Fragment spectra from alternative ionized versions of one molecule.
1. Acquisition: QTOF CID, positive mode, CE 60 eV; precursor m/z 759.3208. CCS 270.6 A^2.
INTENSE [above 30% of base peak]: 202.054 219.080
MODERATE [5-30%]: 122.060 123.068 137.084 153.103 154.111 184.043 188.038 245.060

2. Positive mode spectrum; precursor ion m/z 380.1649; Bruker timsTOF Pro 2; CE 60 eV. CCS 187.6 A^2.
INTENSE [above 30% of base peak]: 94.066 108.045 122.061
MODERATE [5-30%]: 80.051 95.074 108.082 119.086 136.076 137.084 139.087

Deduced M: 379.1568 from 759.3208 as [2M+H]+; 379.1576 from 380.1649 as [M+H]+.
- Which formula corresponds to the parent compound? C18H25N3O4S
- Assign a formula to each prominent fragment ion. from the [2M+H]+ precursor, 202.054 C8H12NO3S+, 188.038 C7H10NO3S+, 184.043 C8H10NO2S+, 153.103 C8H13N2O+, 122.060 C7H8NO+
- Structure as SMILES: CNC(=O)C1CCS(=O)(=O)C12CN(C(=O)NCCc1cccc(C)c1)C2
